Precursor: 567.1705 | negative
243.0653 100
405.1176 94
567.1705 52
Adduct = [M-H]-
Candidate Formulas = C27H32F3N2O4PS (+0.9 ppm), C23H36Cl2FN4O5P (-1.2 ppm), C26H32O14 (-2.5 ppm); 348 CHNOPSFCl formulas within 5 ppm
Formula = C26H32O14
Class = Stilbenes / Stilbene glycosides
Name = Mulberroside A
Smiles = OCC1OC(Oc2cc(O)cc(C=Cc3ccc(OC4OC(CO)C(O)C(O)C4O)cc3O)c2)C(O)C(O)C1O
Reported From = Morus alba, Morus nigra, among others
Instrument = Orbitrap ID-X
Collision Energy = NCE 20%
